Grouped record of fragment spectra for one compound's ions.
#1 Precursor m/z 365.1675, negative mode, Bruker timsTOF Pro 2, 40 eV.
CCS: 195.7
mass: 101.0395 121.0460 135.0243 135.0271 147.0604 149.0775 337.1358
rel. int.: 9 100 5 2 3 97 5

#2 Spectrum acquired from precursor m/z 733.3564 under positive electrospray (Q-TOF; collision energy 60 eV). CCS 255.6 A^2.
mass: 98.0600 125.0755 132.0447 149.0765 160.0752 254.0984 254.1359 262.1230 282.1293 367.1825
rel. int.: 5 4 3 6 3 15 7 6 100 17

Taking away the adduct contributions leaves 366.1748 from 365.1675 as [M-H]-; 366.1746 from 733.3564 as [2M+H]+.
formula: C22H23FN2O2
fragments: from the [2M+H]+ precursor, 282.1293 C18H17FNO+; 262.1230 C18H16NO+; 160.0752 C10H10NO+; 149.0765 C10H10F+; 98.0600 C5H8NO+
smiles: O=C1CCCN1Cc1cccc(NC(=O)C2(c3cccc(F)c3)CCC2)c1
